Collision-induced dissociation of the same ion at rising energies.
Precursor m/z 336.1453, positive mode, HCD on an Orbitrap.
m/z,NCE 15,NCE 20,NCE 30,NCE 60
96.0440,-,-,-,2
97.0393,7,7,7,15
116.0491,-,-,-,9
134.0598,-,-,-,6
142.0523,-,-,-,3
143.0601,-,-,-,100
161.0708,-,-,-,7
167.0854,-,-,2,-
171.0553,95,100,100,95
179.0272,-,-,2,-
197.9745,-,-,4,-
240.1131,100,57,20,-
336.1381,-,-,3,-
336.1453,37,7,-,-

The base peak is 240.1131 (C14H14N3O+) when the collision energy is low and 143.0601 (C9H7N2+) when it is high.
ADDUCT: [M+H]+
FRAGMENTS: 240.1131 C14H14N3O+, 171.0553 C10H7N2O+, 143.0601 C9H7N2+, 97.0393 C4H5N2O+
FORMULA: C18H17N5O2
SMILES: c1c(C(=O)N2CCC(Oc3ncccn3)C2)cccc1-n1cccn1
